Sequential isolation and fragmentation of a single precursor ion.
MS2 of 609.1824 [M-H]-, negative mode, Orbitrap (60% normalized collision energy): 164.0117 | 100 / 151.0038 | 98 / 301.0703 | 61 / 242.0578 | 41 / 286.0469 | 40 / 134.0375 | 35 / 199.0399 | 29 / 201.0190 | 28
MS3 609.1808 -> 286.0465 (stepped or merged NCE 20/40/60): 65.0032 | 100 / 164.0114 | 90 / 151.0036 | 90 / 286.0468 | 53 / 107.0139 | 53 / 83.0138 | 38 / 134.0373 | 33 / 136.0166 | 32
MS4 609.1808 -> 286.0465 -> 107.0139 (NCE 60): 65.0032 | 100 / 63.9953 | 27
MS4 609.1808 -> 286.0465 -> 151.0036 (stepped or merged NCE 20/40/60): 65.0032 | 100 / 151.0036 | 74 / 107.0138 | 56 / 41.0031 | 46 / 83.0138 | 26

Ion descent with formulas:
C28H33O15- -(C13H23O9)-> C15H10O6- -(C9H7O4)-> C6H3O2-
C28H33O15- -(C13H23O9)-> C15H10O6- -(C8H7O2)-> C7H3O4-
- Empirical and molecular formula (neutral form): C28H34O15
- Which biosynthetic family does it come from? Shikimates and Phenylpropanoids / Flavonoids / Flavanones
- Write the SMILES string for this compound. COc1ccc(C2CC(=O)c3c(O)cc(OC4OC(CO)C(O)C(O)C4OC4OC(C)C(O)C(O)C4O)cc3O2)cc1O
- Common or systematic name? Neohesperidin
